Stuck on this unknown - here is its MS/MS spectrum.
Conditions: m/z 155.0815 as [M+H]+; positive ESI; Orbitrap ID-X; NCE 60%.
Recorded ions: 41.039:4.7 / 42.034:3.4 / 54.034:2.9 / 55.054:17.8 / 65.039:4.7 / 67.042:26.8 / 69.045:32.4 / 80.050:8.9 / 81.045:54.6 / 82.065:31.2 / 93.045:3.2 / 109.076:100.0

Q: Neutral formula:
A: C7H10N2O2
Q: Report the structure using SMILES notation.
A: n1c[nH]c(C(C)(C)C(=O)O)c1
